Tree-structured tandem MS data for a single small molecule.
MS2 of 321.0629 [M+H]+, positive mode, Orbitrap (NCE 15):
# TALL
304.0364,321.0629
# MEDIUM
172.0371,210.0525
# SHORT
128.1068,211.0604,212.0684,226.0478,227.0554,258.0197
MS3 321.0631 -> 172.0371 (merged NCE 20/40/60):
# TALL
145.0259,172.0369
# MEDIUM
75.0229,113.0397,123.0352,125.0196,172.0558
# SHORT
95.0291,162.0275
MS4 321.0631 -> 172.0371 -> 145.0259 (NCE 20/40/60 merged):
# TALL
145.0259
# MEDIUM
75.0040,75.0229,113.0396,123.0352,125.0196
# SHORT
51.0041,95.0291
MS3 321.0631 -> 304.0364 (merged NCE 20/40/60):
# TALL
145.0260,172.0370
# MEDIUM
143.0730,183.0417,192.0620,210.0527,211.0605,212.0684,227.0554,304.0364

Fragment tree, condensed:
C11H12F3N4O2S+ -(H3N)-> C11H9F3N3O2S+
Based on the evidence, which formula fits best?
C11H11F3N4O2S
Best-matching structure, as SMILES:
NS(=O)(=O)CCc1cn(-c2ccccc2C(F)(F)F)nn1
